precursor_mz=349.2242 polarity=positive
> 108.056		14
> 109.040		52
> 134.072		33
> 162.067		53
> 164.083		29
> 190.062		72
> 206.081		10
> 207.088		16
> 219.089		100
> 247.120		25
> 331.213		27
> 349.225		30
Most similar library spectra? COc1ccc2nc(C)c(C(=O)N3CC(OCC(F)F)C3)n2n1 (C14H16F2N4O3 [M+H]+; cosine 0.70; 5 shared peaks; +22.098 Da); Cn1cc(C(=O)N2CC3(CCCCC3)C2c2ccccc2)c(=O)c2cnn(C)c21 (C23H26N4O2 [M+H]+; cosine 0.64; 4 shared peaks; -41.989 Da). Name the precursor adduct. [M+H]+. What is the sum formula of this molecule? C18H28N4O3. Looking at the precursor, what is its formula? C18H29N4O3+. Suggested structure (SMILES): CCC(O)(CC)C(C)(C)CNC(=O)c1oc(-c2cnn(C)c2)nc1C. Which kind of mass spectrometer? Bruker timsTOF Pro 2. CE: 40 eV. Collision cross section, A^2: 192.7.
